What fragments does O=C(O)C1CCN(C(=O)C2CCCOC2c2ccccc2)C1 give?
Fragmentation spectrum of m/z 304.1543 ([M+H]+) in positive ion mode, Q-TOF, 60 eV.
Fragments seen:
> 91.055 | 100 C7H7+
> 96.046 | 40 C5H6NO+
> 128.064 | 35 C10H8+
> 115.056 | 32 C9H7+
> 70.067 | 27 C4H8N+
> 117.071 | 23 C9H9+
> 98.061 | 18 C5H8NO+
> 105.072 | 18 C8H9+
> 79.056 | 12 C6H7+
> 131.087 | 12 C10H11+
> 128.072 | 9 C6H10NO2+
> 109.090 | 8 C7H11N+
> 89.039 | 8 C7H5+
> 103.054 | 8 C8H7+
> 78.036 | 7 C5H4N+
> 94.066 | 7 C6H8N+
